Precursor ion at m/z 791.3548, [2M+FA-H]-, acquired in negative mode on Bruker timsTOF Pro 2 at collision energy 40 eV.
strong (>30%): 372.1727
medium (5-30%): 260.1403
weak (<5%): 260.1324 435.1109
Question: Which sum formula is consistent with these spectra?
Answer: C20H24FN3O3
Question: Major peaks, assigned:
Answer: 372.1727 C20H23FN3O3-; 260.1403 C14H18N3O2-
Question: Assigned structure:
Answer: CC1Cc2c(C(=O)N3CCC(Oc4ccc(F)cc4)CC3)n[nH]c2C(C)O1
